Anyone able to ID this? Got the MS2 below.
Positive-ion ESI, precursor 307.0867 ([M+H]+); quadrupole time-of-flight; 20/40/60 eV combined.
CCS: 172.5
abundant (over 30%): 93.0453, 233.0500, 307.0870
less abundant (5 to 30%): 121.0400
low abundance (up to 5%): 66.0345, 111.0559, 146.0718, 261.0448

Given [M+H]+, one obtains M = 307.0867 - 1.0073 = 306.0794 Da.
Elemental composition C13H14N4O3S (+2.5 ppm, RDBE 9), picked from 64 formulas within 10 ppm.
Peak-by-peak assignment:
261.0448 C11H9N4O2S+, loss of ethanol (C2H6O)
233.0500 C10H9N4OS+, loss of C3H6O2
121.0400 C6H5N2O+, loss of C7H10N2O2S
93.0453 C5H5N2+, loss of C8H10N2O3S
Explained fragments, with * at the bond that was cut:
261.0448 *C(=O)Cc1csc(NC(=O)c2cnc(C)cn2)n1
233.0500 *Cc1csc(NC(=O)c2cnc(C)cn2)n1
121.0400 *C(=O)c1cnc(C)cn1
93.0453 *c1cnc(C)cn1
Conclusion: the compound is CCOC(=O)Cc1csc(NC(=O)c2cnc(C)cn2)n1, formula C13H14N4O3S.
